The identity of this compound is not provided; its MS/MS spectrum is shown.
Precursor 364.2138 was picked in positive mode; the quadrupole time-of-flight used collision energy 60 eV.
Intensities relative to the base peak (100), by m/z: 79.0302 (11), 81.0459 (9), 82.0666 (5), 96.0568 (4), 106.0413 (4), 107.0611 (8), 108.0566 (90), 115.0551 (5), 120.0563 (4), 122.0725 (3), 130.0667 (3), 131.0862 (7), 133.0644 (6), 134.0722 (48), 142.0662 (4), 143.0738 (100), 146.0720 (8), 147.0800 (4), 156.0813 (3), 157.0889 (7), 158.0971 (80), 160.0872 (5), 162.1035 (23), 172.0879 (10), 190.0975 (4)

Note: [M+H]+ assumed; M = 364.2138 - 1.0073 = 363.2065 Da.
Within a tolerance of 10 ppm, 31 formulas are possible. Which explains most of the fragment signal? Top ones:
C18H26FN5O2 -1.5 ppm, 100%
C21H25N5O +1.7 ppm, 100%
C19H30N3O2P -2.9 ppm, 100%
Tied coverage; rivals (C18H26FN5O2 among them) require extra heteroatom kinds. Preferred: C21H25N5O, +1.7 ppm, RDBE 12.
Fragment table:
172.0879 C10H10N3+, loss of C11H16N2O
162.1035 C9H12N3+, loss of C12H14N2O
158.0971 C11H12N+, loss of C10H14N4O
143.0738 C10H9N+, loss of C11H17N4O
134.0722 C7H8N3+, loss of C14H18N2O
108.0566 C5H6N3+, loss of C16H20N2O
79.0302 C4H3N2+, loss of C17H23N3O
Assigned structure Cc1cccc2c(CCNC(=O)C3CCN(c4cnccn4)CC3)c[nH]c12; molecular formula C21H25N5O.
